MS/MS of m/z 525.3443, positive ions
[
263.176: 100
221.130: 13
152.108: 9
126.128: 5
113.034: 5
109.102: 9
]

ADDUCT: [2M+H]+
FORMULA: C15H22N2O2
FRAGMENTS: 263.176 C15H23N2O2+; 221.130 C12H17N2O2+; 152.108 C9H14NO+
SMILES: CC(C)c1cc(C(=O)N2CC3CCCCC3C2)on1
INSTRUMENT: Bruker timsTOF Pro 2
COLLISION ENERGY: 20/40/60 eV combined
CCS: 238.0
